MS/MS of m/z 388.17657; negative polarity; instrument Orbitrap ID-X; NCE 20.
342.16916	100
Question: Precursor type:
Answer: [M+HCOO]-
Question: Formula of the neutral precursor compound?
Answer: C20H25NO4
Question: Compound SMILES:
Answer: COc1ccc(C2(C#N)CCC(C(=O)O)CC2)cc1OC1CCCC1
Question: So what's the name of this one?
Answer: Cilomilast
